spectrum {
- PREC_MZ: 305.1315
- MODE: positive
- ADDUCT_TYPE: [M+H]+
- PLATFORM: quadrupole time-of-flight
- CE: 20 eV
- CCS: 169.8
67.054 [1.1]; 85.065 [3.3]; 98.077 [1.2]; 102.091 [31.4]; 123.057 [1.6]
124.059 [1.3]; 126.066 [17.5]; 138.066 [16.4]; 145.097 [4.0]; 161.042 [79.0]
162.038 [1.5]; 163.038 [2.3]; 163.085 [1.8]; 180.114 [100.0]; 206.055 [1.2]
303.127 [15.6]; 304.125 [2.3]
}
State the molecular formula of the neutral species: C16H20N2O2S. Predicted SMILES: CC(NC(=O)NC1CCOCC1)c1cc2ccccc2s1.
